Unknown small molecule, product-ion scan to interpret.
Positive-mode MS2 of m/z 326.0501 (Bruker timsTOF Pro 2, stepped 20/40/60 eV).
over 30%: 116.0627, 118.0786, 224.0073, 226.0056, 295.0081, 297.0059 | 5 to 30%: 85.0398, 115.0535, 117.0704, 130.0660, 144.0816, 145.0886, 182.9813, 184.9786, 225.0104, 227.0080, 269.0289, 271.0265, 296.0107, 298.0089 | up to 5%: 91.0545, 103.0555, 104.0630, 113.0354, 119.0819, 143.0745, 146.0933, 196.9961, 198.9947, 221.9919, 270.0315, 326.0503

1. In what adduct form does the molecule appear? [M+H]+
2. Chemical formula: C13H16BrN3O2
3. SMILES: CNC(=O)NC(=O)CN1CCc2cc(Br)ccc2C1
